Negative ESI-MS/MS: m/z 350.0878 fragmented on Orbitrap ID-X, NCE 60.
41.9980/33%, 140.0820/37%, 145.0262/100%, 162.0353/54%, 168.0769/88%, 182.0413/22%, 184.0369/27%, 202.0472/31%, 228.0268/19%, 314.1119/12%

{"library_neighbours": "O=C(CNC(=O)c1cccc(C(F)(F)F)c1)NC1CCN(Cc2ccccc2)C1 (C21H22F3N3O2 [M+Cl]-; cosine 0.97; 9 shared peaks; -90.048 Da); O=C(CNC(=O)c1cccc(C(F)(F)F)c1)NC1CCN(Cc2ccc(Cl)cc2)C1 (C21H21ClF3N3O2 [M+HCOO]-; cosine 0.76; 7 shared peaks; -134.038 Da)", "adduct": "[M+Cl]-", "neutral_mass": "315.1195", "candidate_formulas": "C17H15F2N3O (+0.3 ppm), C11H17N5O6 (+1.6 ppm), C12H13N9O2 (-2.6 ppm), C14H16F3N3O2 (-3.4 ppm), C9H22FN5O2S2 (-4.7 ppm); 22 CHNOPSFCl formulas within 5 ppm", "formula": "C14H16F3N3O2", "fragments": "168.0769 C7H10N3O2-; 145.0262 C7H4F3-; 140.0820 C6H10N3O-", "diagnostic_ions": "41.9980 = cyanate", "smiles": "O=C(CNC(=O)c1cccc(C(F)(F)F)c1)NC1CCNC1"}
